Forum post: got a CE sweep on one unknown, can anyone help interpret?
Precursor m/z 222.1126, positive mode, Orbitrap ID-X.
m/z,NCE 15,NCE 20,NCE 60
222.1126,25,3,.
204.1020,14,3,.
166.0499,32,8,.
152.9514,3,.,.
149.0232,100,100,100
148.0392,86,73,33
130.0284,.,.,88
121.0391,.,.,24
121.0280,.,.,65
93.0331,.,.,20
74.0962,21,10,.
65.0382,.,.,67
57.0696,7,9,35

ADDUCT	[M+H]+
FRAGMENTS	204.1020 C12H14NO2+; 166.0499 C8H8NO3+; 149.0232 C8H5O3+; 148.0392 C8H6NO2+; 130.0284 C8H4NO+; 121.0280 C7H5O2+; 93.0331 C6H5O+; 74.0962 C4H12N+
FORMULA	C12H15NO3
SMILES	CC(C)(C)NC(=O)c1ccccc1C(=O)O
NAME	2-(tert-butylcarbamoyl)benzoic acid
